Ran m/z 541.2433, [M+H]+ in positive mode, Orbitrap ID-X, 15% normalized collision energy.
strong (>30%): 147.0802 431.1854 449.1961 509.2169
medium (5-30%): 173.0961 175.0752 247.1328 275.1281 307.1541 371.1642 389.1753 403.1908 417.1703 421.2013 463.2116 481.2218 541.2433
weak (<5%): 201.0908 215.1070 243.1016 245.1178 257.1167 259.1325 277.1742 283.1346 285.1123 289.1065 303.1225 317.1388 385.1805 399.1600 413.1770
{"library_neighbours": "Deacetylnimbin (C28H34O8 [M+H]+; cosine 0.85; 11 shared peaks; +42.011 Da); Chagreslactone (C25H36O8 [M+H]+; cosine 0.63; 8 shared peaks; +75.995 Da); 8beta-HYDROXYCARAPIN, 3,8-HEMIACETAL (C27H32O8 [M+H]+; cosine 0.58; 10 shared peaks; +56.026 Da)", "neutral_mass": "540.2359", "candidate_formulas": "C30H36O9 (+0.2 ppm), C20H42F2N2O8S2 (+1.8 ppm), C19H38ClFN10OS2 (+3.0 ppm), C19H38ClN8O6P (+3.7 ppm), C32H28N8O (-4.8 ppm); 201 CHNOPSFCl formulas within 5 ppm", "formula": "C30H36O9", "neutral_losses": "CH4O (methanol) to 509.2169", "np_class": "Terpenoids > Triterpenoids", "smiles": "COC(=O)CC1C2(C)C3=C(C)C(c4ccoc4)CC3OC2C(OC(C)=O)C2C(C)(C(=O)OC)C=CC(=O)C21C", "name": "Nimbin"}
